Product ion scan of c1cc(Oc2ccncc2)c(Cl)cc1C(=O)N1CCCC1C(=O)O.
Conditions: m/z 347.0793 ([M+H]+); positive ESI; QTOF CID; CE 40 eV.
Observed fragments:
strong (>30%): 303.0901
medium (5-30%): 205.0293 206.0371 234.0323 250.0271 275.0588 319.0856
weak (<5%): 301.0742 347.0799
